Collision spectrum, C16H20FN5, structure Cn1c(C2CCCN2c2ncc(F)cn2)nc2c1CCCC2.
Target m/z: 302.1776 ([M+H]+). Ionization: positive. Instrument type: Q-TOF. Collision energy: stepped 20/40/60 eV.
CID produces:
302.1793   100 | 189.1396   73
176.1309   7 | 175.1235   7
174.1156   6 | 166.0784   63
161.1081   29 | 137.1084   17
